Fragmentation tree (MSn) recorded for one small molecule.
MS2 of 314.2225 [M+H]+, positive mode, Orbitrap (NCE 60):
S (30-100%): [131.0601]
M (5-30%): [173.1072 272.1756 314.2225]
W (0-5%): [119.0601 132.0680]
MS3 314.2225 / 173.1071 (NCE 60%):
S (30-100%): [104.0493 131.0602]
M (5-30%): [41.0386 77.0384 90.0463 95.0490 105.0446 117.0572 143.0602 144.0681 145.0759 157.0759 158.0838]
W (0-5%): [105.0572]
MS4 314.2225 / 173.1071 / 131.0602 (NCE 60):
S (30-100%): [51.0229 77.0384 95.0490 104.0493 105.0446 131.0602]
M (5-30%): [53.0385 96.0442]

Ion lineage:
C19H28N3O+, minus C8H15NO gives C11H13N2+, minus C3H6 gives C8H7N2+
FORMULA	C19H27N3O
NAME	3-CYCLOPENTYL-N-[(1-PROPYL-1H-1,3-BENZODIAZOL-5-YL)METHYL]PROPANAMIDE
SMILES	CCCn1cnc2cc(CNC(=O)CCC3CCCC3)ccc21
